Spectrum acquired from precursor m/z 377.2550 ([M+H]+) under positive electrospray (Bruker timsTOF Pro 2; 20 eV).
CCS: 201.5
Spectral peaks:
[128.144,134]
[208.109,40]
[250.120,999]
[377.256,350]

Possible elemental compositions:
C20H32N4O3 (+0.8 ppm), C20H40O2S2 (+2.0 ppm), C15H33ClN8O (+3.0 ppm), C20H35ClF2N2 (+5.4 ppm); 24 CHNOPSFCl formulas within 10 ppm
Q: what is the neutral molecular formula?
C20H32N4O3
Q: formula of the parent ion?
C20H33N4O3+
Inferred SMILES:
CCC1CCCN(C(=O)CCc2c(C)nc(N3CCOCC3)[nH]c2=O)CC1
